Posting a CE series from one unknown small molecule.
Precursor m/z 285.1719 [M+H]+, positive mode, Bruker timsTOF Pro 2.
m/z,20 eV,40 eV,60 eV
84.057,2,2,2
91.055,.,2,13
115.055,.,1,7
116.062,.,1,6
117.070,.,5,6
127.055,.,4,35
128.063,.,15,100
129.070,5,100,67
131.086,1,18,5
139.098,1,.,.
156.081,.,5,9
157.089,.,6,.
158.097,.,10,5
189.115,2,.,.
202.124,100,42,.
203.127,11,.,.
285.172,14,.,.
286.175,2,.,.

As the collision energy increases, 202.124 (C13H16NO+) gives way to 128.063 (C10H8+) as the dominant ion.
Q: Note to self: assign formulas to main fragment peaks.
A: 202.124 C13H16NO+, 158.097 C11H12N+, 131.086 C10H11+, 129.070 C10H9+, 128.063 C10H8+, 127.055 C10H7+, 91.055 C7H7+
Q: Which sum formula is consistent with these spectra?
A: C16H20N4O
Q: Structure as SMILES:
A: Cn1cnnc1CN1CCOC2(CCc3ccccc32)C1
